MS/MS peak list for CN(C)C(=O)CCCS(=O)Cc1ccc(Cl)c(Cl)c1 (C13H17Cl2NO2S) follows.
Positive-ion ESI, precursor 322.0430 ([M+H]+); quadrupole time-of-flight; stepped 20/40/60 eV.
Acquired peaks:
mz 72.044, int 0.308; mz 114.092, int 1.000; mz 158.977, int 0.096
Collision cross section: 165.6
